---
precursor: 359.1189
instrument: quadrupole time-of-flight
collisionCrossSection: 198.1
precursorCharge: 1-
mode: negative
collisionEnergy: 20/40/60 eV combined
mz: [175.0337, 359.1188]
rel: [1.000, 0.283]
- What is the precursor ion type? [M-H]-
- Possible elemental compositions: C12H23F2N2O6P (0.0 ppm), C17H20N4O3S (+1.6 ppm), C13H26ClFN2O4S (-6.7 ppm), C9H19ClF2N8O3 (+7.0 ppm); 98 CHNOPSFCl formulas within 10 ppm
- What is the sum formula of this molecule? C17H20N4O3S
- What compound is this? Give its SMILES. c1sc(NC(=O)NC2CCN(C(=O)OC)CC2)nc1-c1ccccc1
